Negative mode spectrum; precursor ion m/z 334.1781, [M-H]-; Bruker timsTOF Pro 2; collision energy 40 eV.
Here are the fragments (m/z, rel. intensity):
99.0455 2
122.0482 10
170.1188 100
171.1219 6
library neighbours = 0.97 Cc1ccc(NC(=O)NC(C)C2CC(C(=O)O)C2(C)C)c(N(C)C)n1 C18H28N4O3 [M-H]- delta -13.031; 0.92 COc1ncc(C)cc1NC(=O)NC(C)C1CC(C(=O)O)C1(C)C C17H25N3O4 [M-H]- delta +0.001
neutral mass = 335.1845
formula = C17H25N3O4
fragments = 170.1188 C9H16NO2-; 122.0482 C6H6N2O-
groups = carboxylic acid, methoxy, urea, pyridine
smiles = n1c(OC)ccc(NC(=O)NC(C)C2CC(C(=O)O)C2(C)C)c1C
